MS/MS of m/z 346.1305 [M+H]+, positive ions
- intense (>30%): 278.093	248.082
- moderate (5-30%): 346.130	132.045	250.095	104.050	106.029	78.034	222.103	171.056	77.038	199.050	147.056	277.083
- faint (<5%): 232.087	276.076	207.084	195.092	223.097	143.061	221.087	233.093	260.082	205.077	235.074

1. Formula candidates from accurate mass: C19H15N5O2 (+1.9 ppm), C8H18ClF2N9O2 (-2.3 ppm), C11H20ClN9S (-5.4 ppm), C10H18F3N5O5 (-8.1 ppm), C17H25Cl2NO2 (-8.7 ppm); 64 CHNOPSFCl formulas within 10 ppm
2. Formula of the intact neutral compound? C19H15N5O2
3. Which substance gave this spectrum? N-{3-[(1H-pyrazol-1-yl)methyl]phenyl}-5-(pyridin-3-yl)-1,2-oxazole-3-carboxamide
4. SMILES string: O=C(Nc1cccc(Cn2cccn2)c1)c1cc(-c2cccnc2)on1
5. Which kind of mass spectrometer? Bruker timsTOF Pro 2
6. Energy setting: 20/40/60 eV combined
7. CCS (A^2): 185.2
